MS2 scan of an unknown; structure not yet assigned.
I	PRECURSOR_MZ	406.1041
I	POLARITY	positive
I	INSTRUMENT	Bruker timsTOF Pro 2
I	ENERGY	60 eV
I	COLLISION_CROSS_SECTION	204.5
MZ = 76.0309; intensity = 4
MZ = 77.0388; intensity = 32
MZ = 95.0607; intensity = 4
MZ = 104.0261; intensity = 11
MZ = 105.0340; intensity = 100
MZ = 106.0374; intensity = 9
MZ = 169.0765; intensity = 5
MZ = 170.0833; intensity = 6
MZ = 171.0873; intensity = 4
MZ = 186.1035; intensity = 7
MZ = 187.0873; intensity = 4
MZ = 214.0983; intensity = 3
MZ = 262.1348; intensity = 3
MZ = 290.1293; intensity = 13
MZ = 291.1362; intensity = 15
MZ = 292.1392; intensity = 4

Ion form [M+H]+; neutral M computed as 406.1041 - 1.0073 = 405.0968.
183 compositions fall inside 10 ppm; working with C19H17F2N3O3S (+2.4 ppm; RDBE 12).
Annotated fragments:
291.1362 C18H17N3O+, loss of CHF2O2S
290.1293 C18H16N3O+, loss of CH2F2O2S
169.0765 C11H9N2+, loss of C8H9F2NO3S
105.0340 C7H5O+, loss of C12H13F2N3O2S; benzoyl
95.0607 C5H7N2+, loss of C14H11F2NO3S
77.0388 C6H5+, loss of C13H13F2N3O3S; phenyl
Putative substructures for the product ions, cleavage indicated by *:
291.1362 *c1ccc(C(=O)Nc2cccc(-n3nc(C)cc3C)c2)cc1
290.1293 *c1ccc(C(=O)Nc2cccc(-n3nc(C)cc3C)c2)cc1
169.0765 *c1cccc(-n2nc(C)cc2C)c1
105.0340 *C(=O)c1ccc(*)cc1
The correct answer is 4-difluoromethanesulfonyl-N-[3-(3,5-dimethyl-1H-pyrazol-1-yl)phenyl]benzamide, C19H17F2N3O3S, SMILES Cc1cc(C)n(-c2cccc(NC(=O)c3ccc(S(=O)(=O)C(F)F)cc3)c2)n1.
